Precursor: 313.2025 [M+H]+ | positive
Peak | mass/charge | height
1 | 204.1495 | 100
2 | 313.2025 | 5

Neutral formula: C18H24N4O
Write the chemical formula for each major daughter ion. 204.1495 C12H18N3+
Q: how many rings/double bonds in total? 9
Structure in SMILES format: N1(c2nc(C)cc(C)n2)CCC(COc2ncccc2C)CC1
Instrument: Orbitrap ID-X
Energy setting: 15% (normalized)
